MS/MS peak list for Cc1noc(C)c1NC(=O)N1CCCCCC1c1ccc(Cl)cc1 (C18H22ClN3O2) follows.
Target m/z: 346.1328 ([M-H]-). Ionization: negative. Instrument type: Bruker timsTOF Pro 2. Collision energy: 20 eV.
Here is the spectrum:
70.0312 9
97.0170 3
98.0255 100
110.0485 3
111.0000 3
111.0563 5
138.0436 33
193.0982 4
261.0797 17
302.1453 8
305.1058 7
346.1330 72
